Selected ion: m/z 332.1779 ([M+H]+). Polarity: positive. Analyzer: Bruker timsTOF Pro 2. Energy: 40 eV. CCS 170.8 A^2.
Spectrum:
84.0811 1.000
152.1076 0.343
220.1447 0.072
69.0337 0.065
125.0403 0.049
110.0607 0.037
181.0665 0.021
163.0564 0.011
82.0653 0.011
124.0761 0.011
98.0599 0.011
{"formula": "C18H22FN3O2", "smiles": "O=C(CCCOc1ccc(F)cc1)N1CCCC(n2cccn2)C1"}
